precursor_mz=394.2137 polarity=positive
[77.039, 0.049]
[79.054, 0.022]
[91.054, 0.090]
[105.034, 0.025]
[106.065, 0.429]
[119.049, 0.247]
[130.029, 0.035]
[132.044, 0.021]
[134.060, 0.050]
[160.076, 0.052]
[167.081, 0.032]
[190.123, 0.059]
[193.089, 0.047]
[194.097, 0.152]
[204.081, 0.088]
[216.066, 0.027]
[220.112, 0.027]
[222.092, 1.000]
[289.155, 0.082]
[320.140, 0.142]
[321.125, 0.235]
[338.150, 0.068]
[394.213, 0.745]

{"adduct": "[M+H]+", "candidate_formulas": "C17H33Cl2N5O (+0.5 ppm), C22H32ClNO3 (-1.6 ppm), C23H27N3O3 (+3.0 ppm); 60 CHNOPSFCl formulas within 10 ppm", "formula": "C23H27N3O3", "fragments": "321.125 C19H17N2O3+, 320.140 C19H18N3O2+, 119.049 C8H7O+, 106.065 C7H8N+, 91.054 C7H7+", "smiles": "CCC(C)NC(=O)c1cccc(CNC(=O)C2CC(=O)N(c3ccccc3)C2)c1", "instrument": "Bruker timsTOF Pro 2", "collision_energy": "20/40/60 eV combined", "ccs": "191.9"}
